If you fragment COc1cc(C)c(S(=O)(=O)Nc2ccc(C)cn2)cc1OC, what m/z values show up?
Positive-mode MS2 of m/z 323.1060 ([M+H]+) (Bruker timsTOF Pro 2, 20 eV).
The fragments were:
DOMINANT (> 30 %):
323.107 [C15H19N2O4S+] / 152.084 [C9H12O2+]
INTERMEDIATE (5–30 %):
259.144 / 257.129 / 227.118 / 215.038 [C9H11O4S+] / 171.023 / 167.071 / 151.076 [C9H11O2+]
MINOR (≤ 5 %):
256.121 / 226.110 / 136.053 [C8H8O2+] / 108.070 [C6H8N2+]
